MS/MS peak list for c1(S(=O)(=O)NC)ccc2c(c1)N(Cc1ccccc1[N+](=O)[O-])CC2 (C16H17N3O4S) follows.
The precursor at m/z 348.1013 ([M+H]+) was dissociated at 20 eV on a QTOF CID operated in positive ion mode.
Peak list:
Major (over 30%): 136.040 [C7H6NO2+], 212.062 [C9H12N2O2S+], 253.098 [C15H13N2O2+], 348.102 [C16H18N3O4S+]
Moderate (5 to 30%): 119.074 [C8H9N+], 209.107 [C14H13N2+], 211.054 [C9H11N2O2S+], 235.087 [C15H11N2O+], 236.095
Minor (up to 5%): 117.058 [C8H7N+], 118.065 [C8H8N+], 147.092 [C9H11N2+], 180.012 [C8H6NO2S+], 207.093, 214.057, 313.089 [C16H15N3O2S+]
CCS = 175.5
